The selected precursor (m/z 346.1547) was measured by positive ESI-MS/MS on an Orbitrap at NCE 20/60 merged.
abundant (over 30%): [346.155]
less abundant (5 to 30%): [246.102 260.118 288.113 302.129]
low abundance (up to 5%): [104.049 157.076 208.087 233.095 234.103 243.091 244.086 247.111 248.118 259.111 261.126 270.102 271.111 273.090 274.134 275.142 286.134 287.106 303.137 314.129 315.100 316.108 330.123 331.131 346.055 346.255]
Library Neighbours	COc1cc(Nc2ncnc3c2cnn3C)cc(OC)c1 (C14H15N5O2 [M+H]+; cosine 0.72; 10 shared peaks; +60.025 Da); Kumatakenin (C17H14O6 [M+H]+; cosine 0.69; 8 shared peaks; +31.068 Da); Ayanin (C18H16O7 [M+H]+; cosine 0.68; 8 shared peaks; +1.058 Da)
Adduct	[M+H]+
Candidate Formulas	C13H29ClFN3S2 (-0.4 ppm), C13H29ClNO5P (+0.7 ppm), C21H19N3O2 (-0.9 ppm), C16H19F4N3O (+2.9 ppm); 30 CHNOPSFCl formulas within 5 ppm
Formula	C21H19N3O2
Rdbe	14
Smiles	CCc1c(-c2ccccc2)nc(N)c(C#N)c1-c1ccc(O)c(OC)c1
